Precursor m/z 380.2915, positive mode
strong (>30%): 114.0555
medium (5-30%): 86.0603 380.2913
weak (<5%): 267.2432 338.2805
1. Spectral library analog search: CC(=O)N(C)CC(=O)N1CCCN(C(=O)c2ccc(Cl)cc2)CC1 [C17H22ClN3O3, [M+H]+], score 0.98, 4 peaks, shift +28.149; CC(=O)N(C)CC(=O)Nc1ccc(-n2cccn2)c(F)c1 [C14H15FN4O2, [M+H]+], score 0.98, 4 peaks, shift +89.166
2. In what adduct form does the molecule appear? [M+H]+
3. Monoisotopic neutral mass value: 379.2835
4. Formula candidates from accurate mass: C21H37N3O3 (+1.9 ppm), C19H42NO4P (-2.4 ppm), C16H38ClN7O (+4.2 ppm), C21H40ClF2N (+6.6 ppm), C26H37NO (-8.7 ppm); 18 CHNOPSFCl formulas within 10 ppm
5. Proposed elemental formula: C21H37N3O3
6. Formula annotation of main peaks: 338.2805 C19H36N3O2+, 114.0555 C5H8NO2+, 86.0603 C4H8NO+
7. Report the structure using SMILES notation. N(C)(CC(=O)NCC1CCC(CNC(=O)C2CCC(C)CC2)CC1)C(C)=O
8. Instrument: Bruker timsTOF Pro 2
9. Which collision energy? 20 eV
10. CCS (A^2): 195.5
